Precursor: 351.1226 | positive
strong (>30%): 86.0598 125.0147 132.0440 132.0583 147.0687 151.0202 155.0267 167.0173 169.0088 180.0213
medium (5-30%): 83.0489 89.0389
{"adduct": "[M+H]+", "candidate_formulas": "C16H19ClN4O3 (+2.2 ppm), C13H26Cl2F2N2S (-2.5 ppm), C14H15FN6O4 (+4.1 ppm), C11H25ClFN2O5P (-5.8 ppm); 101 CHNOPSFCl formulas within 10 ppm", "formula": "C16H19ClN4O3", "fragments": "125.0147 C7H6Cl+, 86.0598 C4H8NO+, 83.0489 C5H7O+", "smiles": "COc1cc(-c2cn(CC(=O)NC3CCOCC3)nn2)ccc1Cl", "instrument": "Bruker timsTOF Pro 2", "collision_energy": "60 eV", "ccs": "193.8"}
